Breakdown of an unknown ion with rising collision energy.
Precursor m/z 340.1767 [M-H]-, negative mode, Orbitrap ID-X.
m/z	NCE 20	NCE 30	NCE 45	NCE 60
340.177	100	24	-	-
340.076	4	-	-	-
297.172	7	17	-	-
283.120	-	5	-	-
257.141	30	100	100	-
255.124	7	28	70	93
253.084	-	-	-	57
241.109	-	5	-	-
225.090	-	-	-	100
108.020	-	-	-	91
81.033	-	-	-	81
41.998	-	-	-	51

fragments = 257.141 C14H17N4O-, 255.124 C14H15N4O-, 253.084 C14H11N3O2-, 108.020 C4H2N3O-, 81.033 C3H3N3-, 41.998 CNO-
formula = C18H23N5O2
smiles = CNCc1c(C)cc(C(=O)Nc2cn[nH]c2C(=O)NC2CC2)cc1C
